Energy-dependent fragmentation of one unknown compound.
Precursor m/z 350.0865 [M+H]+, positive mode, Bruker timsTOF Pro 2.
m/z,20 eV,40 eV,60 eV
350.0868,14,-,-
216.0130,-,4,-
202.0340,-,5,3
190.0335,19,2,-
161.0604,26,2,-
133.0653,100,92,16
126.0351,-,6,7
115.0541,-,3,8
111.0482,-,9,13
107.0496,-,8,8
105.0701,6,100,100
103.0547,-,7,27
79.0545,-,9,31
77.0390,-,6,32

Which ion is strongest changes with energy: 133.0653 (C9H9O+) at the low end, 105.0701 (C8H9+) at the high end.
Q: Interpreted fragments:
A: 190.0335 C7H9FNO2S+; 133.0653 C9H9O+; 105.0701 C8H9+; 103.0547 C8H7+; 79.0545 C6H7+; 77.0390 C6H5+
Q: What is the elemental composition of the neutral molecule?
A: C17H16FNO4S
Q: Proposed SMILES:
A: c1cccc2c1OCC(C(=O)Nc1ccc(S(C)(=O)=O)c(F)c1)C2
